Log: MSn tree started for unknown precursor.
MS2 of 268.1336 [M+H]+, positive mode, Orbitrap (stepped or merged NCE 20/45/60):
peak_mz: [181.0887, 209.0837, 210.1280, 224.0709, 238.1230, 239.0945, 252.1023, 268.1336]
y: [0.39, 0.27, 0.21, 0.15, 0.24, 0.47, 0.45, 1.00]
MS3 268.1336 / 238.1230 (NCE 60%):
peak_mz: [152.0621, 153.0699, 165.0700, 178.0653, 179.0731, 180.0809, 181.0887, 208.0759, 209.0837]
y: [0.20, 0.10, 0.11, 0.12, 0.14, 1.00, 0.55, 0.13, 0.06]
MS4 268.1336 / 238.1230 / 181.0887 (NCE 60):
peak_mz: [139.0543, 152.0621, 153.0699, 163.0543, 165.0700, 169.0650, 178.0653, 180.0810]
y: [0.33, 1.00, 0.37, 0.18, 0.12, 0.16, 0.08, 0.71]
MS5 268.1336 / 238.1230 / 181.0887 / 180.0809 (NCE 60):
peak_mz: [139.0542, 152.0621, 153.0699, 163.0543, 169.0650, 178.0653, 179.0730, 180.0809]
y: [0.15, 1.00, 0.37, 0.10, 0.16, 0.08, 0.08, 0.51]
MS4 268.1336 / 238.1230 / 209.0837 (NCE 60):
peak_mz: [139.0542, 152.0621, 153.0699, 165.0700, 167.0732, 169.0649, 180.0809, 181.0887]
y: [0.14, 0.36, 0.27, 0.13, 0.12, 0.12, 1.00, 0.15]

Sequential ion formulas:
C17H18NO2+, minus CH2O gives C16H16NO+, minus C3H5O gives C13H11N+, minus H gives C13H10N+
C17H18NO2+, minus CH2O gives C16H16NO+, minus C2H5 gives C14H11NO+
Question: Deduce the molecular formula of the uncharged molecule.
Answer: C17H17NO2
Question: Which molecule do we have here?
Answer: HLY78
Question: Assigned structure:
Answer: CCc1cccc2c1N(C)Cc1cc3c(cc1-2)OCO3
